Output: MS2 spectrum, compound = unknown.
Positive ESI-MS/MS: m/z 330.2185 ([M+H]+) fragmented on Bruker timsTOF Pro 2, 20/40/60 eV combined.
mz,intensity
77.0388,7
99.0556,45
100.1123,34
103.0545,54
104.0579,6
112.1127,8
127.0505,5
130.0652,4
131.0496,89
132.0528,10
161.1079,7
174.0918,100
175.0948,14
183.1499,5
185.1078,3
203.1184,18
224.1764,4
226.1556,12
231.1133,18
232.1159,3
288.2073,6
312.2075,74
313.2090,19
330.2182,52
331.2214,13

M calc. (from [M+H]+): 330.2185 - 1.0073 = 329.2112 Da
19 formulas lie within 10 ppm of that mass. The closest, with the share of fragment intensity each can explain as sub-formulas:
C10H29FN7O2P +2.4 ppm, 65%
C19H27N3O2 +2.7 ppm, 88%
C9H25F2N9O2 +3.9 ppm, 51%
C19H27N3O2 accounts for the largest share of fragment intensity and is selected (+2.7 ppm, RDBE 8).
Assign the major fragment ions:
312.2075 C19H26N3O+, loss of water (H2O)
203.1184 C12H15N2O+, loss of C7H13NO
174.0918 C11H12NO+, loss of C8H16N2O
131.0496 C9H7O+, loss of C10H21N3O
103.0545 C8H7+, loss of C11H21N3O2
100.1123 C6H14N+, loss of C13H14N2O2
99.0556 C4H7N2O+, loss of C15H21NO
Verdict: CC1CCCCN1C(=O)CN1CCNC(=O)CC1c1ccccc1 (formula C19H27N3O2).
